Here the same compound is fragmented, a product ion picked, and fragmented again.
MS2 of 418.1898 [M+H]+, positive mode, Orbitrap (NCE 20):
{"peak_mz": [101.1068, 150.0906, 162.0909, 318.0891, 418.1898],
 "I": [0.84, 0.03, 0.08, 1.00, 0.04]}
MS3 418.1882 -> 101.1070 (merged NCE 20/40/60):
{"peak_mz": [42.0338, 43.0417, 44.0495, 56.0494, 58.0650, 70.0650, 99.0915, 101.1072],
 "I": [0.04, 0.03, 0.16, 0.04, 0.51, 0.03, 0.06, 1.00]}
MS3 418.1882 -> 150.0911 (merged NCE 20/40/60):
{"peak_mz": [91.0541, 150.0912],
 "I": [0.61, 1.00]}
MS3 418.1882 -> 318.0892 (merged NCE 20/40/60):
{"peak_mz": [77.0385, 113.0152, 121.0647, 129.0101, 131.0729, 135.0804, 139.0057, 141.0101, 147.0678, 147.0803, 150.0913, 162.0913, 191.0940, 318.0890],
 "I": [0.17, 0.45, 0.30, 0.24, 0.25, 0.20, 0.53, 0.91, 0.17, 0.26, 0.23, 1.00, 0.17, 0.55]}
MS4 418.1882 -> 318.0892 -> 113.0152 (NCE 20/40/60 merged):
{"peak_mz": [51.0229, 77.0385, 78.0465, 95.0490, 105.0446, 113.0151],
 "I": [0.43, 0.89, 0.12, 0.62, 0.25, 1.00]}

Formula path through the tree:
C22H29ClN3O3+ -(C17H16ClNO3)-> C5H13N2+
C22H29ClN3O3+ -(C13H17ClN2O2)-> C9H12NO+
C22H29ClN3O3+ -(C5H12N2)-> C17H17ClNO3+ -(C11H11NO3)-> C6H6Cl+
Molecular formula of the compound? C22H28ClN3O3
Elucidated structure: COc1ccc(C(CNC(=O)COc2ccc(Cl)cc2)N2CCN(C)CC2)cc1
